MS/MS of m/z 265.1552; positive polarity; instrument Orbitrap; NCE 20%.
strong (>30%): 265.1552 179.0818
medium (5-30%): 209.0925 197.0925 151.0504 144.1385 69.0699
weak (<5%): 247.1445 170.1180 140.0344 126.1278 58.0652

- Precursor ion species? [M+H]+
- what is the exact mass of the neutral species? 264.1474
- Which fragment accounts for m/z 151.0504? C7H7N2O2+
- Proposed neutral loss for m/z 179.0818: C5H10O
- What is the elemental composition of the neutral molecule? C14H20N2O3
- What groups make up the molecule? amide; phenol; pyridine
- Name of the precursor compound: 2-[2-(propan-2-yl)-1,4-oxazepane-4-carbonyl]pyridin-3-ol
- What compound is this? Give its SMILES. CC(C)C1CN(C(=O)c2ncccc2O)CCCO1
